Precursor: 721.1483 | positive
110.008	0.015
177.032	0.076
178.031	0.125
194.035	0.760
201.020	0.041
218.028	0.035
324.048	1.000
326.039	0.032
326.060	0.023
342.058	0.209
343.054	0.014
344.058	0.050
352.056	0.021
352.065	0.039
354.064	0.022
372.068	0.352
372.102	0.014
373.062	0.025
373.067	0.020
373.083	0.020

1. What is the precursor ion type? [2M+Na]+
2. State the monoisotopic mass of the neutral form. 349.0784
3. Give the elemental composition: C17H16FNO4S
4. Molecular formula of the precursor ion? C34H32F2N2NaO8S2+
5. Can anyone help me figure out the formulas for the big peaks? 177.032 C8H7FNaO2+
6. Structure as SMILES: n1c(-c2cccs2)oc(C)c1COc1c(CO)cc(F)cc1CO
7. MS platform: Bruker timsTOF Pro 2
8. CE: 60 eV
9. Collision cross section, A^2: 242.2
